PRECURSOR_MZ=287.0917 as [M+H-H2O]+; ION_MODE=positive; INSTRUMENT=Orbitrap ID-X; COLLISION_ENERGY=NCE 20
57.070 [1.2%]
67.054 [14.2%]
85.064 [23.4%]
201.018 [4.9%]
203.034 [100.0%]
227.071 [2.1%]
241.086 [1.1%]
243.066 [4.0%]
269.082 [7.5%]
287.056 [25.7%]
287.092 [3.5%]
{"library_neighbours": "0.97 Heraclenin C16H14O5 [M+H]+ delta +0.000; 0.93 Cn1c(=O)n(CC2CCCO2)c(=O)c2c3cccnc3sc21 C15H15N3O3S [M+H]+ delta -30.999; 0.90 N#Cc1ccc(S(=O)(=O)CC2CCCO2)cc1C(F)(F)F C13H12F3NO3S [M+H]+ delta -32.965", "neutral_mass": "304.0947", "formula": "C16H16O6", "precursor_ion": "C16H15O5+", "fragments": "269.082 C16H13O4+; 243.066 C14H11O4+; 203.034 C11H7O4+; 201.018 C11H5O4+; 85.064 C5H9O+; 67.054 C5H7+"}
